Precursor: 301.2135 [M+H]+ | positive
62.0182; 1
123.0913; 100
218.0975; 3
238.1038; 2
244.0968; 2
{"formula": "C16H24N6", "fragments": "123.0913 C7H11N2+", "smiles": "Cc1nccc(N2CCN(Cc3c(C)nn(C)c3C)CC2)n1", "instrument": "Orbitrap ID-X", "collision_energy": "30% (normalized)"}
